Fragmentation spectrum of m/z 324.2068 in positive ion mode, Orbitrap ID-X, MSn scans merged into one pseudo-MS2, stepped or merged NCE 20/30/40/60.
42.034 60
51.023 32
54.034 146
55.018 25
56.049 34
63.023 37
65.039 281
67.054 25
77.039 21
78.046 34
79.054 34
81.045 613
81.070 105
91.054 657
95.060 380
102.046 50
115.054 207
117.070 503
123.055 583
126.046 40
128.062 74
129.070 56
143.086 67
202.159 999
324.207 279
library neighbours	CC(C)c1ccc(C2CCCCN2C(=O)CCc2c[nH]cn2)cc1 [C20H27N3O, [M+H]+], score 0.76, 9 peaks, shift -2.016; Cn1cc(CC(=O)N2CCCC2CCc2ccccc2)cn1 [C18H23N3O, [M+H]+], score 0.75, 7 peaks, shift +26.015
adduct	[M+H]+
formula	C20H25N3O
smiles	O=C(CCc1ncc[nH]1)N1C2CCC1CC(Cc1ccccc1)C2
